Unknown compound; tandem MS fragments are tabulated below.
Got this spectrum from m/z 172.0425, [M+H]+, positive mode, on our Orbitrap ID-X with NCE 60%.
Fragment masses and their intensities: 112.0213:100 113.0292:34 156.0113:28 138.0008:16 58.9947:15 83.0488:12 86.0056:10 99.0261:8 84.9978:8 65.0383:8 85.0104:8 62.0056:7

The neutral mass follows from [M+H]+ as 172.0425 - 1.0073 = 171.0352 Da.
Note: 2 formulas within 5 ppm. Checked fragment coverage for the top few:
C7H9NO2S -1.0 ppm, 100%
C5H3F2N5 -2.5 ppm, 14%
m/z 112.0213 fits C5H6NS+ from C7H9NO2S but has no sub-formula in C5H3F2N5.
Given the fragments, C7H9NO2S is the most plausible formula (-1.0 ppm; RDBE 4).
Fragment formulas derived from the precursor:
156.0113 C6H6NO2S+, loss of CH4
138.0008 C6H4NOS+, loss of CH6O
113.0292 C5H7NS+, loss of C2H3O2
112.0213 C5H6NS+, loss of C2H4O2
86.0056 C3H4NS+, loss of C4H6O2
84.9978 C3H3NS+, loss of C4H7O2
For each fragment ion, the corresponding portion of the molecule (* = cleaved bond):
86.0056 *c1ncsc1*
84.9978 *c1ncsc1*
The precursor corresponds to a C7H9NO2S species with structure CC(C)c1ncsc1C(=O)O.
